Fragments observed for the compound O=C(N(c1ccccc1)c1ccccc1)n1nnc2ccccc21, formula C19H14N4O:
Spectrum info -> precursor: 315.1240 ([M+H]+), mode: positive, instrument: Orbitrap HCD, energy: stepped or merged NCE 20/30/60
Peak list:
strong (>30%): 168.0808 [C12H10N+] 196.0754 [C13H10NO+]
medium (5-30%): 65.0382 167.0728 [C12H9N+]
weak (<5%): 95.0487 105.0444 111.0439
